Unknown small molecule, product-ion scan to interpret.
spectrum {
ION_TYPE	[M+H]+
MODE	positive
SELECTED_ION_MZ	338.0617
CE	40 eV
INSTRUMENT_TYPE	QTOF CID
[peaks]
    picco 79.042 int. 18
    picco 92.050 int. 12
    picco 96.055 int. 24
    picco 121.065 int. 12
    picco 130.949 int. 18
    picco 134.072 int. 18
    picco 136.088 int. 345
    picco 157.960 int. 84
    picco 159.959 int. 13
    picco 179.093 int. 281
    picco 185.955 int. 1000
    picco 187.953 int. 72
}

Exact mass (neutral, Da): 337.0538. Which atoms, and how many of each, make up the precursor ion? C13H17BrN5O+. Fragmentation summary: 185.955 C6H5BrNO+; 179.093 C8H11N4O+; 136.088 C7H10N3+. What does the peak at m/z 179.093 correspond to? C8H11N4O+. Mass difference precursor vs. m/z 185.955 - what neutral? C7H12N4. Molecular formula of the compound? C13H16BrN5O. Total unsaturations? 8. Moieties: amide, aryl bromide. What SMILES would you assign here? Cn1cc(Br)cc1C(=O)NCCc1nncn1C1CC1.
